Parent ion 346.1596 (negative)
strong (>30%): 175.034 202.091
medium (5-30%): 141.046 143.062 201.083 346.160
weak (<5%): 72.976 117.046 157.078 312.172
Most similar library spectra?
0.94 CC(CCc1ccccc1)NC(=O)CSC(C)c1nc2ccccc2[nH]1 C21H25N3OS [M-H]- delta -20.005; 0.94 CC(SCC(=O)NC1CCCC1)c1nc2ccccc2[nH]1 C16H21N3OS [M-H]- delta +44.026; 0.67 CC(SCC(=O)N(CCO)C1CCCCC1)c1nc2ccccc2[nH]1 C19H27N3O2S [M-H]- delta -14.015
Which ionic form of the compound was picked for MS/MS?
[M-H]-
State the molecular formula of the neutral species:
C18H25N3O2S
Annotated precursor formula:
C18H24N3O2S-
SMILES:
n1c(C(C)SCC(=O)NCC2(O)CCCCC2)[nH]c2ccccc12
Compound:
2-{[1-(1H-1,3-benzodiazol-2-yl)ethyl]sulfanyl}-N-[(1-hydroxycyclohexyl)methyl]acetamide
Instrument:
Bruker timsTOF Pro 2
Energy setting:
stepped 20/40/60 eV
Collision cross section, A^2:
183.5
